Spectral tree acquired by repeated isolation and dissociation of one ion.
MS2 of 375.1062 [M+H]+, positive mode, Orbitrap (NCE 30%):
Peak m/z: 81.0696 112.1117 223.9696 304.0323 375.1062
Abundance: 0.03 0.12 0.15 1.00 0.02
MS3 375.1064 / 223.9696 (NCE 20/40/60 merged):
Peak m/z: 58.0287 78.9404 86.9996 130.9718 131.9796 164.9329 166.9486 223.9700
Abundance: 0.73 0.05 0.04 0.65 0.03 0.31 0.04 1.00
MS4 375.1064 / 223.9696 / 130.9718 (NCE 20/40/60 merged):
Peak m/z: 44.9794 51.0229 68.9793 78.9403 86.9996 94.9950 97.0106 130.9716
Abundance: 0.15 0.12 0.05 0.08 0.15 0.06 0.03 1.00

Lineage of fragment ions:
C17H25Cl2N2OS+, minus C10H17N gives C7H8Cl2NOS+, minus C2H4ClNO gives C5H4ClS+
1. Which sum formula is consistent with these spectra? C17H24Cl2N2OS
2. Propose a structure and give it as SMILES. CN(C(=O)Cc1cc(Cl)sc1Cl)C1CCCCC1N1CCCC1
